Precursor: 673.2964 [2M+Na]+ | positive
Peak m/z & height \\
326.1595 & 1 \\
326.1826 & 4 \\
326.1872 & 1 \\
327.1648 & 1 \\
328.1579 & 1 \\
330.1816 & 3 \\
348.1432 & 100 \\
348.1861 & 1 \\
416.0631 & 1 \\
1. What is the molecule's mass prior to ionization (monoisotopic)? 325.1539
2. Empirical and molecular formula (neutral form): C17H19N5O2
3. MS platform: Bruker timsTOF Pro 2
4. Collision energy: stepped 20/40/60 eV
5. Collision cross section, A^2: 247.9
